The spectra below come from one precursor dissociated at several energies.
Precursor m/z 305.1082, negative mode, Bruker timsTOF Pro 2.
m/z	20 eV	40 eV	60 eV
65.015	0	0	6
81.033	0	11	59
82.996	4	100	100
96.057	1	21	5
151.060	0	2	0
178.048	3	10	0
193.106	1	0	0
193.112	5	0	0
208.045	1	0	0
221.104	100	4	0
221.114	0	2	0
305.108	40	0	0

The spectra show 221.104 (C10H13N4O2-) as the strongest signal at low energy, with 82.996 (C4H3S-) taking its place at high energy.
- Which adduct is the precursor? [M-H]-
- Major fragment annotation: 221.104 C10H13N4O2-; 178.048 C7H6N4O2-; 96.057 C4H6N3-; 82.996 C4H3S-; 81.033 C5H5O-
- Top-ranked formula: C14H18N4O2S
- Inferred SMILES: CC(C)C(NC(=O)c1cccs1)C(=O)Nc1ccn(C)n1
